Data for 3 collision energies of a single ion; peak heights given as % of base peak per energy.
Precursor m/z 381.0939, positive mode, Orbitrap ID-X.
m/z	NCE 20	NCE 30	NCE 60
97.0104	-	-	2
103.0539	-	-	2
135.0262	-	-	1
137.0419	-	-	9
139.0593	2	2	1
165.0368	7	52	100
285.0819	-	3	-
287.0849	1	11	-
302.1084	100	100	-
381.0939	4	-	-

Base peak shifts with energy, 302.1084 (C16H18N2O2S+) first, then 165.0368 (C9H9OS+) at the top of the ramp.
ADDUCT: [M+H]+
FORMULA: C17H20N2O4S2
SMILES: COc1ccc(NC(=O)c2csc3c2CCCC3)cc1NS(C)(=O)=O
